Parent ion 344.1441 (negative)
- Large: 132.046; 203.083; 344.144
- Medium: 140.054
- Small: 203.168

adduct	[M-H]-
neutral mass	345.1511
candidate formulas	C18H23N3O2S (+0.8 ppm), C12H25F2N3O4S (-5.8 ppm), C10H22ClF2N7O2 (+6.4 ppm), C16H22F3N3S (+7.9 ppm), C15H24ClF4NO (+9.0 ppm); 57 CHNOPSFCl formulas within 10 ppm
formula	C18H23N3O2S
smiles	c1(C(=O)Nc2ccc(C(=O)NCC)cc2C)cnc(C(C)(C)C)s1
instrument	Bruker timsTOF Pro 2
collision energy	stepped 20/40/60 eV
ccs	197.2
